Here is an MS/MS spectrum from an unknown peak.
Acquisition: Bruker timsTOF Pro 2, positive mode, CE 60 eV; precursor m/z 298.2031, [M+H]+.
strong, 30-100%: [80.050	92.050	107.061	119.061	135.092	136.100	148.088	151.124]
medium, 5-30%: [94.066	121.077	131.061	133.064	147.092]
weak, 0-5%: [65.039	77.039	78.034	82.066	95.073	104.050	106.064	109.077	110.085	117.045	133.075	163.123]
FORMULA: C17H23N5
SMILES: CC(C)c1nc2c(n1C)CCN(c1ncnc3c1CCC3)C2
NAME: 5-{5H,6H,7H-cyclopenta[d]pyrimidin-4-yl}-1-methyl-2-(propan-2-yl)-1H,4H,5H,6H,7H-imidazo[4,5-c]pyridine
